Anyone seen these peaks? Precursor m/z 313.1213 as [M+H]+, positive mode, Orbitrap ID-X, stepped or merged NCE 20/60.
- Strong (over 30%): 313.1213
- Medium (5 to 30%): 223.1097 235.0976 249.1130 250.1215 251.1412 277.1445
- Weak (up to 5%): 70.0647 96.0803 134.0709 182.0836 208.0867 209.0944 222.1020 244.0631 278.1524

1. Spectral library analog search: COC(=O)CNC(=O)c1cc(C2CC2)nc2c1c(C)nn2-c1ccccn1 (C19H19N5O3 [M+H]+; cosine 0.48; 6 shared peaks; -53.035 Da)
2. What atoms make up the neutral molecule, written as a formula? C17H17ClN4
3. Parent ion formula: C17H18ClN4+
4. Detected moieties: benzene ring; pyrrolidine; pyrazole; pyrimidine; aryl chloride
5. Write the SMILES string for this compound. Cc1cc(N2CCCC2)n2ncc(-c3ccccc3Cl)c2n1
